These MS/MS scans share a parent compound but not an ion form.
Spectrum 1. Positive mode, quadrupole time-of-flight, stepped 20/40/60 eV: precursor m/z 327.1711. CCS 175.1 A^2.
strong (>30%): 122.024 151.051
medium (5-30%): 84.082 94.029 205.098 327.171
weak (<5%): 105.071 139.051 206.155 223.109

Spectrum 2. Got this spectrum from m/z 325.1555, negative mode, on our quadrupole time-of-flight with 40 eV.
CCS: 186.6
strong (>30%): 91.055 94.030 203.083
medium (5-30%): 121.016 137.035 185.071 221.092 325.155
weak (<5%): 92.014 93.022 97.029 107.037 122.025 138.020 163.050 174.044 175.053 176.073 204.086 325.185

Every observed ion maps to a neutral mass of 326.1638 from 327.1711 as [M+H]+, 326.1628 from 325.1555 as [M-H]-.
{"formula": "C19H22N2O3", "fragments": "from the [M-H]- precursor, 203.083 C11H11N2O2-; 185.071 C11H9N2O-; 137.035 C6H5N2O2-; 94.030 C5H4NO-; 91.055 C7H7-", "name": "3-[4-(2-phenylethoxy)piperidine-1-carbonyl]pyridin-2-ol", "smiles": "O=C(c1cccnc1O)N1CCC(OCCc2ccccc2)CC1"}
